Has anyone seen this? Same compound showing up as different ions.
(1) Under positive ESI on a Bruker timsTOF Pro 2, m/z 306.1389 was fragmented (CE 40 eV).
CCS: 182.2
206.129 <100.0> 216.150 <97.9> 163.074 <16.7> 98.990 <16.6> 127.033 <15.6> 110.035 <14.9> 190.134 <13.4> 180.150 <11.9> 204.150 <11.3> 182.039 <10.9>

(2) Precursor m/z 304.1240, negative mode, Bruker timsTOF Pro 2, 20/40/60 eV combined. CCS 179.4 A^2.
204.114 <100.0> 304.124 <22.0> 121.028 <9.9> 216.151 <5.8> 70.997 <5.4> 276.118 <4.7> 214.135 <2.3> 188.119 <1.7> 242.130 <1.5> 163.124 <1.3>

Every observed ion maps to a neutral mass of 305.1316 from 306.1389 as [M+H]+; 305.1313 from 304.1240 as [M-H]-.
Formula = C14H19N5OS
Fragments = from the [M-H]- precursor, 204.114 C11H14N3O-; 121.028 C5H3N3O-
Smiles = Cc1nnsc1C(=O)Nc1cc(CC2CCCCC2)n[nH]1
Name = N-[3-(cyclohexylmethyl)-1H-pyrazol-5-yl]-4-methyl-1,2,3-thiadiazole-5-carboxamide
